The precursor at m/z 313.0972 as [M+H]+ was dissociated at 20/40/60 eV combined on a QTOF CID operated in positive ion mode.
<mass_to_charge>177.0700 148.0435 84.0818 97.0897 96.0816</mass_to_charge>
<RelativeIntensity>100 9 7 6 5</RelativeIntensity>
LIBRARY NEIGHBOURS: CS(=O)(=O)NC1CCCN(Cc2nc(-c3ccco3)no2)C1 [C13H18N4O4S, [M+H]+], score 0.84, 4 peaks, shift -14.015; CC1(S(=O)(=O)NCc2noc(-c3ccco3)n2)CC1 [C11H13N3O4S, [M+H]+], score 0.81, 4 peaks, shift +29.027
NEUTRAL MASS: 312.0892
CANDIDATE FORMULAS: C12H16N4O4S (+2.2 ppm), C11H18ClFN2O5 (+3.5 ppm), C11H19Cl2FN4O (-6.6 ppm); 57 CHNOPSFCl formulas within 10 ppm
FORMULA: C12H16N4O4S
RDBE: 7
SMILES: NS(=O)(=O)C1CCN(Cc2nc(-c3ccco3)no2)CC1
